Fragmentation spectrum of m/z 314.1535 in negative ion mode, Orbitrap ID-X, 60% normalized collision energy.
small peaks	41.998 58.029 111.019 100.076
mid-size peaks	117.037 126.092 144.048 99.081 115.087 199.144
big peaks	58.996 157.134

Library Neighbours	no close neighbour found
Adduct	[M-H]-
Candidate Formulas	C8H26N7O2PS (+0.5 ppm), C15H26NO4P (+2.6 ppm), C14H28ClF2NS (+2.8 ppm), C14H25N3O3S (-2.8 ppm), C14H22F5NO (-4.4 ppm); 18 CHNOPSFCl formulas within 5 ppm
Formula	C14H25N3O3S
Fragments	199.144 C10H19N2O2-, 157.134 C8H17N2O-, 144.048 C6H10NOS-, 126.092 C7H12NO-, 115.087 C5H11N2O-, 99.081 C6H11O-, 58.996 C2H3S-, 41.998 CNO-
Diagnostic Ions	41.998 = cyanate
Groups	amide; thioether
Smiles	CC(=O)NCCCNC(=O)C1CSCN1C(=O)C(C)(C)C
